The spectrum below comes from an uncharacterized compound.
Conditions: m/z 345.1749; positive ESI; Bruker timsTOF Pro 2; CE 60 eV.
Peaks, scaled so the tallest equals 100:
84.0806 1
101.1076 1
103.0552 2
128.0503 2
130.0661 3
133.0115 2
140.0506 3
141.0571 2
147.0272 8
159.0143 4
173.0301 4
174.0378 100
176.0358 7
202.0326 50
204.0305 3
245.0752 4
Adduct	[M+H]+
Neutral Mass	344.1671
Formula	C18H24N4OS
Rdbe	9
Smiles	Cc1csc(-c2ccc(C(=O)NCCN3CCN(C)CC3)cc2)n1
